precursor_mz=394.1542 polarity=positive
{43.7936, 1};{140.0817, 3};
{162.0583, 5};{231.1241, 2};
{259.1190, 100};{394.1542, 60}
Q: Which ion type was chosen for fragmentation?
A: [M+H]+
Q: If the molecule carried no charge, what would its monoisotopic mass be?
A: 393.1471
Q: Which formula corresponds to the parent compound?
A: C17H23N5O4S
Q: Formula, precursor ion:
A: C17H24N5O4S+
Q: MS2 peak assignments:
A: 259.1190 C13H15N4O2+; 162.0583 C6H12NO2S+; 140.0817 C6H10N3O+
Q: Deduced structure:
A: CC1N=C(C(=O)NCCN2CCS(=O)(=O)CC2)NN(c2ccccc2)C1=O
Q: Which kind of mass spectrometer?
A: Orbitrap ID-X
Q: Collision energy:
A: NCE 20
